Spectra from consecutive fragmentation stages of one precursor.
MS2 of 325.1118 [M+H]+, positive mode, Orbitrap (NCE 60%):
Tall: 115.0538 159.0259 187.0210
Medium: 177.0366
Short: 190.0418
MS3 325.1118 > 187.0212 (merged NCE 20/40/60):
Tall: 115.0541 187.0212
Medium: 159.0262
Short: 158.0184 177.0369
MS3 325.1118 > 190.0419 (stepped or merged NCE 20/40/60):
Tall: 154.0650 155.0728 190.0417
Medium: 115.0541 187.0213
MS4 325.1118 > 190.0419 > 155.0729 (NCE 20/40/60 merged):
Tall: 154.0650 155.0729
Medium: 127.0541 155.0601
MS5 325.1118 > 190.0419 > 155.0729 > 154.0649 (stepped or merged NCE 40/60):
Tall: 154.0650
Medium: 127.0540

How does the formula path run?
C17H17N4OS+ -(C6H10N4)-> C11H7OS+
{"formula": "C17H16N4OS", "smiles": "O=C(c1ccc(-c2ccsc2)cc1)N1CCC(n2ccnn2)C1"}
